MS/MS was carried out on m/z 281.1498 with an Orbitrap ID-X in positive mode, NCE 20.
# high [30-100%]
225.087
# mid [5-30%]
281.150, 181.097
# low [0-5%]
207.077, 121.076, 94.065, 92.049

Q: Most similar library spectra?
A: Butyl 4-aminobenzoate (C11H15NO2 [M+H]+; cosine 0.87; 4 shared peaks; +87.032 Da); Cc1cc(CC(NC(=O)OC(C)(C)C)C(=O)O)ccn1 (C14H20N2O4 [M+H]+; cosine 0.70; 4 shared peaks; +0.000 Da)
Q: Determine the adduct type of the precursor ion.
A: [M+H]+
Q: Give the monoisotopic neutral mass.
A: 280.1423
Q: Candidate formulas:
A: C14H20N2O4 (+0.8 ppm), C7H17F5N6 (-3.4 ppm), C9H21ClN6O2 (+3.8 ppm), C17H19F3 (-4.9 ppm); 9 CHNOPSFCl formulas within 5 ppm
Q: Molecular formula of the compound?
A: C14H20N2O4
Q: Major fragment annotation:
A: 225.087 C10H13N2O4+, 181.097 C9H13N2O2+, 92.049 C6H6N+
Q: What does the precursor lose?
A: C4H8 (butene) to 225.087, C5H8O2 (a Boc group, as isobutene + CO2) to 181.097
Q: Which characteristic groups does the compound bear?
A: carboxylic acid, carbamate, pyridine
Q: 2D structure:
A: CC(C)(C)OC(=O)N(CCC(=O)O)Cc1cccnc1
